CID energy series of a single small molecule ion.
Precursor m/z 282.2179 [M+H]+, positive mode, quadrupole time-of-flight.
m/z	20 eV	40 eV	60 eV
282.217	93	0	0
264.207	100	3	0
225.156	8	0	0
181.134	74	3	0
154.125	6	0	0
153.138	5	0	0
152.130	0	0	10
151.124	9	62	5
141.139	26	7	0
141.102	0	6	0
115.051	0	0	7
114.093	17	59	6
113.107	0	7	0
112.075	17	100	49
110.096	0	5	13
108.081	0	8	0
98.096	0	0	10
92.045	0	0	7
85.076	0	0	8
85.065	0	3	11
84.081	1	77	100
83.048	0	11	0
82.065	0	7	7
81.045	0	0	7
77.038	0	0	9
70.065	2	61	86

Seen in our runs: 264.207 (C15H26N3O+) tops the low-energy scan, 84.081 (C5H10N+) tops the high-energy scan.
- Propose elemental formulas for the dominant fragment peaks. 264.207 C15H26N3O+, 181.134 C10H17N2O+, 151.124 C9H15N2+, 141.139 C8H17N2+, 114.093 C6H12NO+, 112.075 C6H10NO+, 110.096 C7H12N+, 98.096 C6H12N+
- Best-fit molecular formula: C15H27N3O2
- Common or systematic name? N-cyclopropyl-2-{[(oxolan-2-yl)methyl]amino}-N-[(pyrrolidin-2-yl)methyl]acetamide
- Tentative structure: O=C(CNCC1CCCO1)N(CC1CCCN1)C1CC1
